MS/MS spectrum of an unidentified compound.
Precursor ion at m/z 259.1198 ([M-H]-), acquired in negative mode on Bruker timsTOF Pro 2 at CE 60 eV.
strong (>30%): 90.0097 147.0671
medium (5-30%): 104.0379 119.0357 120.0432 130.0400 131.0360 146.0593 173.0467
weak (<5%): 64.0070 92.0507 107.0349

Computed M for [M-H]-: 259.1198 + 1.0073 = 260.1271
14 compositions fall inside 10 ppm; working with C13H16N4O2 (-1.0 ppm; RDBE 8).
The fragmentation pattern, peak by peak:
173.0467 C8H5N4O-, loss of C5H10O
147.0671 C7H7N4-, loss of C6H8O2
131.0360 C6H3N4-, loss of C7H12O2
130.0400 C7H4N3-, loss of C6H11NO2
119.0357 C5H3N4-, loss of C8H12O2
104.0379 C6H4N2-, loss of C7H11N2O2
90.0097 C4N3-, loss of C9H15NO2
Compound: N#Cc1c(C2CC2)n[nH]c1NC(=O)COCC1CC1; Formula: C13H16N4O2
